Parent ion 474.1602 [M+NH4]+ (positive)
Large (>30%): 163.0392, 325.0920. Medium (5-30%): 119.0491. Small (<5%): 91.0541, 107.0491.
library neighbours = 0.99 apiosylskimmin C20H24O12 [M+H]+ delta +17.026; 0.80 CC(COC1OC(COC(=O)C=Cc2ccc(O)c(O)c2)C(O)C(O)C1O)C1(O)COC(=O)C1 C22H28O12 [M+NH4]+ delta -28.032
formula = C20H24O12
fragments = 325.0920 C15H17O8+; 163.0392 C9H7O3+; 119.0491 C8H7O+
groups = alcohol; glycoside; benzene ring
smiles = O=c1ccc2ccc(OC3OC(COC4OCC(O)C(O)C4O)C(O)C(O)C3O)cc2o1
reported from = Stellera chamaejasme
instrument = Orbitrap ID-X
collision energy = stepped or merged NCE 15/20/60
